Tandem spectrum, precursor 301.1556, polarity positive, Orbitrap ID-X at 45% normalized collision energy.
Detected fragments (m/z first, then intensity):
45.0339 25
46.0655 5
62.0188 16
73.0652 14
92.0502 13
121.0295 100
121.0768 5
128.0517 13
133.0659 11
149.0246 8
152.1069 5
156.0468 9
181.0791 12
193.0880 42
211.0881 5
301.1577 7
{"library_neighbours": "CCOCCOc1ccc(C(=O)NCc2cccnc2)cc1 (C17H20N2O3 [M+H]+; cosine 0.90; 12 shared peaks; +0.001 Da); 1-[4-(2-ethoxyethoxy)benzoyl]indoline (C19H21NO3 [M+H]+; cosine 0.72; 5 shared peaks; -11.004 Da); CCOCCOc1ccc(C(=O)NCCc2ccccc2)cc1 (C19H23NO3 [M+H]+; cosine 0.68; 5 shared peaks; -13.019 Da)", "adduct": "[M+H]+", "neutral_mass": "300.1474", "formula": "C17H20N2O3", "fragments": "211.0881 C13H11N2O+; 133.0659 C9H9O+; 121.0768 C7H9N2+; 121.0295 C7H5O2+; 92.0502 C6H6N+; 46.0655 C2H8N+; 45.0339 C2H5O+", "smiles": "COC(CNC(=O)c1cc(C2CC2)on1)c1ccccc1C"}
